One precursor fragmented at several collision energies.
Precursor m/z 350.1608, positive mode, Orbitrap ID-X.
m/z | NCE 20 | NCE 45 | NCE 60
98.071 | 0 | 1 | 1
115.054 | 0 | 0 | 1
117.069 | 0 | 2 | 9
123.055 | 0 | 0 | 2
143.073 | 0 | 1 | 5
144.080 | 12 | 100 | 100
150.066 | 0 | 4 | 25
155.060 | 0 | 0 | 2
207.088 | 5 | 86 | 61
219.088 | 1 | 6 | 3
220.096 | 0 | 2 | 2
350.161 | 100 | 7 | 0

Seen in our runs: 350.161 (C19H20N5O2+) tops the low-energy scan, 144.080 (C10H10N+) tops the high-energy scan.
- Adduct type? [M+H]+
- Which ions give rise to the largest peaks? 207.088 C9H11N4O2+, 150.066 C7H8N3O+, 144.080 C10H10N+
- Neutral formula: C19H19N5O2
- Identify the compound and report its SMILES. Cn1c(=O)c2c(NCCc3c[nH]c4ccccc34)ccnc2n(C)c1=O
